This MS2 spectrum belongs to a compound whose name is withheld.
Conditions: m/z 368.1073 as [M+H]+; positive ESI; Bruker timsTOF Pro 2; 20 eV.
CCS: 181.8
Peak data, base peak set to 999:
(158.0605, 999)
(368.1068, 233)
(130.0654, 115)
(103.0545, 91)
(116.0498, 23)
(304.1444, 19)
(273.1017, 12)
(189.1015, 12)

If [M+H]+ is correct, the neutral compound is 368.1073 - 1.0073 = 367.1000 Da.
Formula: C19H17N3O3S, +2.6 ppm, RDBE 13 (one of 116 candidates at 10 ppm).
Subformula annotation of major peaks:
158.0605 C10H8NO+, loss of C9H10N2O2S
130.0654 C9H8N+, loss of C10H10N2O3S
The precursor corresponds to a C19H17N3O3S species with structure CN(Cc1coc(-c2ccccc2)n1)S(=O)(=O)Cc1ccccc1C#N.
